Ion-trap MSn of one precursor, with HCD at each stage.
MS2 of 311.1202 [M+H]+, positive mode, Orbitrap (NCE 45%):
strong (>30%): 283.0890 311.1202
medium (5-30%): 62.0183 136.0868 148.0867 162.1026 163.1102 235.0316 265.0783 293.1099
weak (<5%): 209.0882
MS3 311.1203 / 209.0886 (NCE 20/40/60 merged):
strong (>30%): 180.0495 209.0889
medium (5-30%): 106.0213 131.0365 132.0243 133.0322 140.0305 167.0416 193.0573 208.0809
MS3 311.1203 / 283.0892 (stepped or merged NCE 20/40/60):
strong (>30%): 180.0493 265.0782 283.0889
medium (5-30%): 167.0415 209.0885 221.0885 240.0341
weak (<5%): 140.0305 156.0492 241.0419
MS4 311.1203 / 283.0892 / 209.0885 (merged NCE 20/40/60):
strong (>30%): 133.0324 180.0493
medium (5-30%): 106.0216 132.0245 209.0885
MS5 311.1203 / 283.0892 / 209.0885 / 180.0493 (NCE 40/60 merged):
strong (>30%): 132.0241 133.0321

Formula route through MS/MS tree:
C15H17F2N2O3+, minus C4H6O3 gives C11H11F2N2+
C15H17F2N2O3+, minus C2H4 gives C13H13F2N2O3+, minus C2H2O3 gives C11H11F2N2+, minus C2H5 gives C9H6F2N2+
Formula	C15H16F2N2O3
Smiles	CCCNc1c(F)cc2c(=O)c(C(=O)O)cn(CC)c2c1F
